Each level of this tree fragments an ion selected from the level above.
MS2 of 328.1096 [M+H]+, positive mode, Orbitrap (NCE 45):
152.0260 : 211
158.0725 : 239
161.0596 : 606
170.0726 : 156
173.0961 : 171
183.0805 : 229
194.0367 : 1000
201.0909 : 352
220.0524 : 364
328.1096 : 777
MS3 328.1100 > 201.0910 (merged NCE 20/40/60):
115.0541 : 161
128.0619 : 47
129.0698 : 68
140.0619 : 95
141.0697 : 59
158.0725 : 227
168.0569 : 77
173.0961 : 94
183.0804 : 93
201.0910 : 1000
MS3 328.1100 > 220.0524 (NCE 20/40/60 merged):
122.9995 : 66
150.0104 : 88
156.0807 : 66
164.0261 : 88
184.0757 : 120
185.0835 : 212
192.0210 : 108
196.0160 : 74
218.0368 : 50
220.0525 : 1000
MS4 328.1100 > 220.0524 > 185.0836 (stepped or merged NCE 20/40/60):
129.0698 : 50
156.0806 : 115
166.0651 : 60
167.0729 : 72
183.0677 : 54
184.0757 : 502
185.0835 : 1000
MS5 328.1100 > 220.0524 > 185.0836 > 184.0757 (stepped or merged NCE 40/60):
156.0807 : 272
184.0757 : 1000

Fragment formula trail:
C19H19ClNO2+ -(C6H6ClN)-> C13H13O2+
C19H19ClNO2+ -(C7H8O)-> C12H11ClNO+ -(Cl)-> C12H11NO+ -(H)-> C12H10NO+
- Identify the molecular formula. C19H18ClNO2
- Connectivity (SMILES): COc1ccc(C2CC(=O)C=C(Nc3ccc(Cl)cc3)C2)cc1
